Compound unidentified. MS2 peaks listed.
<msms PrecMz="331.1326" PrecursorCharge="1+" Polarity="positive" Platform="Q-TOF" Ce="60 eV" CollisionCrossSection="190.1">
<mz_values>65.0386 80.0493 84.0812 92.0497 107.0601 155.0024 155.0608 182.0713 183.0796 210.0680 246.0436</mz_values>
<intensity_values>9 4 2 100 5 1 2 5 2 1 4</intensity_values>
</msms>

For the [M+H]+ case the neutral comes to 331.1326 - 1.0073 = 330.1253 Da.
Taking C17H19ClN4O from the 64 candidates at 10 ppm (+1.8 ppm error, RDBE 10).
Peak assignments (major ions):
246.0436 C12H9ClN3O+, loss of piperidine (C5H11N)
182.0713 C11H8N3+, loss of C6H12ClNO
107.0601 C6H7N2+, loss of C11H13ClN2O
92.0497 C6H6N+, loss of C11H14ClN3O
65.0386 C5H5+, loss of C12H15ClN4O
Annotated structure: 3-chloro-5-(piperidine-1-carbonyl)-N-[(pyridin-3-yl)methyl]pyridin-2-amine (C17H19ClN4O), O=C(c1cnc(NCc2cccnc2)c(Cl)c1)N1CCCCC1
